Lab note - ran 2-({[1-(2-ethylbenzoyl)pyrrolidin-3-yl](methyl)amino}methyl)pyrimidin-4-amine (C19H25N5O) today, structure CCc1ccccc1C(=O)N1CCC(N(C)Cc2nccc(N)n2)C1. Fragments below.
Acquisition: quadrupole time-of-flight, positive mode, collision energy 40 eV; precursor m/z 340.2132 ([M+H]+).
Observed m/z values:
#1 [133.065,100] = C9H9O+
#2 [105.070,19] = C8H9+
#3 [202.123,19] = C13H16NO+
#4 [139.098,8] = C6H11N4+
#5 [96.056,6] = C4H6N3+
#6 [96.045,6] = C5H6NO+
#7 [115.054,5] = C9H7+
#8 [91.054,4] = C7H7+
